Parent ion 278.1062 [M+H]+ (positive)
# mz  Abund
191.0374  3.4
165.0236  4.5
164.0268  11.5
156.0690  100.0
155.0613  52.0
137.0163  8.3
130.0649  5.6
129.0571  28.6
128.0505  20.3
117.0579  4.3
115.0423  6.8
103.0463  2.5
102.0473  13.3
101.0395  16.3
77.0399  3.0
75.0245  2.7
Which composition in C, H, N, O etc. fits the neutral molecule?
C14H16ClN3O
What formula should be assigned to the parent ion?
C14H17ClN3O+
Connectivity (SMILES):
CCCC(=O)NCc1c(Cl)cccc1-n1ccnc1
Which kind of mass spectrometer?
Bruker timsTOF Pro 2
Energy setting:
60 eV
Collision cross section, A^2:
162.4
